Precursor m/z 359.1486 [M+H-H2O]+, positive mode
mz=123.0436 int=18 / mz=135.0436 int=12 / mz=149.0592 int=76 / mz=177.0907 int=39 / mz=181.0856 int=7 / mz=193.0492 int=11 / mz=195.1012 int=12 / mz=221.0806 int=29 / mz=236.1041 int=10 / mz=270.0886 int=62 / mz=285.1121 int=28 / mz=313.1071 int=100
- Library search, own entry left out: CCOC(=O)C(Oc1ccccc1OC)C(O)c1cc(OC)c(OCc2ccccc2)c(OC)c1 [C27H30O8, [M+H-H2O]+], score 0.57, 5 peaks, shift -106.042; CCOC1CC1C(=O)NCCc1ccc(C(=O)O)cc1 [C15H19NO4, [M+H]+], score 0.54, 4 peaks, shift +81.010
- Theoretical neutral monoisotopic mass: 376.1522
- Candidate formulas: C20H24O7 (-0.8 ppm), C13H24N6O5S (-2.7 ppm), C18H30Cl2N2S (+3.2 ppm), C11H23F3N6O3S (+3.8 ppm), C12H22FN8O3P (-4.7 ppm); 53 CHNOPSFCl formulas within 5 ppm
- Formula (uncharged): C20H24O7
- What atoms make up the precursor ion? C20H23O6+
- functional_groups: ester, alcohol, methoxy, benzene ring
- Please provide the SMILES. CCOC(=O)C(Oc1ccccc1OC)C(O)c1ccc(OC)c(OC)c1
- Instrument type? Orbitrap ID-X
- CE: NCE 15%
